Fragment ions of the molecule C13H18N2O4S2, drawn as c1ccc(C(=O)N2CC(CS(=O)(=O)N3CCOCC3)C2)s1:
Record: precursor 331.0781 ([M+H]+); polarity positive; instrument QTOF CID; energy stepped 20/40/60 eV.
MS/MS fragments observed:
m/z (Th) | intensity [%] | Annotation
:-: | :-: | :-:
82.9959 | 3 | C4H3S+
100.0764 | 95 | C5H10NO+
110.9907 | 100 | C5H3OS+
134.0276 | 5 | C4H8NO2S+
182.0642 | 25 | C9H12NOS+
222.0802 | 13 | 
267.1165 | 36 | 
331.0787 | 18 | C13H19N2O4S2+
